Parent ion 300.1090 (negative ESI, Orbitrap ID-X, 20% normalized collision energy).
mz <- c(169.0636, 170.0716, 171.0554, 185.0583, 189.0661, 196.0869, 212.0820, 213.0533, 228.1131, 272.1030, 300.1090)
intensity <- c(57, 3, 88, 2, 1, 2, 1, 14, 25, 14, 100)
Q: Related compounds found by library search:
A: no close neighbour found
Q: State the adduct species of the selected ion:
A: [M-H]-
Q: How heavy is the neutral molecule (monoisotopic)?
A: 301.1175
Q: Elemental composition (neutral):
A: C14H15N5O3
Q: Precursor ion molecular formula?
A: C14H14N5O3-
Q: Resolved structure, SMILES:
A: COCCNC(=O)c1nnn2c1c(=O)[nH]c1cc(C)ccc12
Q: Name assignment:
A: N-(2-METHOXYETHYL)-7-METHYL-4-OXO-4H,5H-[1,2,3]TRIAZOLO[1,5-A]QUINOXALINE-3-CARBOXAMIDE
